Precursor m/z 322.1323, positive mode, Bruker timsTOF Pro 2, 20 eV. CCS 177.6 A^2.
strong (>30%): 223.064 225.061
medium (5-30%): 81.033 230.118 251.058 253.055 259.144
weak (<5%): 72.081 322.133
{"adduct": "[M+H]+", "formula": "C16H20ClN3O2", "smiles": "O=C(NC1(C(=O)NCC2CC2)CCCC1)c1ccc(Cl)cn1"}
